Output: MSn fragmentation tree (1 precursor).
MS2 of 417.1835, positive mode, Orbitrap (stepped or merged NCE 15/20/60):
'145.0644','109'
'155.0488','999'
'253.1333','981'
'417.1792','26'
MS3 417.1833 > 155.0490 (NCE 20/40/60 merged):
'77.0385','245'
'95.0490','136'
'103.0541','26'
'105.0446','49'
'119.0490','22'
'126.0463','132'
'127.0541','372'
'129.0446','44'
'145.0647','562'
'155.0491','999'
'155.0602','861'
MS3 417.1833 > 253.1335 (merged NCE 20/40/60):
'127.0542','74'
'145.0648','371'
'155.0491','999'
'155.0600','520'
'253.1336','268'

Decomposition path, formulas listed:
C23H22FN6O+ -(C12H15FN6)-> C11H7O+
C23H22FN6O+ -(C7H5FN4)-> C16H17N2O+
adduct	[M+H]+
formula	C23H21FN6O
smiles	O=C(c1cccc2ccccc12)N1CCN(Cc2nnnn2-c2cccc(F)c2)CC1
